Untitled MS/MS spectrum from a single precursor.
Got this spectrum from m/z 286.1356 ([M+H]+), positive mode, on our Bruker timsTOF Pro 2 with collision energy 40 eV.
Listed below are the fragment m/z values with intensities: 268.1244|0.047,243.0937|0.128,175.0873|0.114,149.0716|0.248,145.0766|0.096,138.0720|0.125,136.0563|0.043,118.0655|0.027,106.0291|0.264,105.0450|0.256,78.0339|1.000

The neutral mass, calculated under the [M+H]+ assumption, is 286.1356 - 1.0073 = 285.1283 Da.
22 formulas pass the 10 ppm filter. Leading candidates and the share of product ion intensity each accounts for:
C13H17F2N3O2 -2.0 ppm, 93%
C16H16FN3O +2.0 ppm, 98%
C13H20FN3OS -9.8 ppm, 93%
C16H16FN3O was retained as the molecular formula: +2.0 ppm, RDBE 10, best fragment agreement.
Fragment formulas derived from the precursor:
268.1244 C16H15FN3+, loss of water (H2O)
243.0937 C14H12FN2O+, loss of C2H5N
175.0873 C10H11N2O+, loss of C6H6FN
149.0716 C8H9N2O+, loss of C8H8FN
145.0766 C9H9N2+, loss of C7H8FNO
138.0720 C8H9FN+, loss of C8H8N2O
106.0291 C6H4NO+, loss of C10H13FN2
105.0450 C6H5N2+, loss of C10H12FNO
78.0339 C5H4N+, loss of C11H13FN2O
Rough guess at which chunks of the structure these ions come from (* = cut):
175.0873 *CCN(CC*)C(=O)c1ccccn1
106.0291 *C(=O)c1ccccn1
78.0339 *c1ccccn1
Identified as O=C(c1ccccn1)N1CCN(c2ccc(F)cc2)CC1 (molecular formula C16H16FN3O).
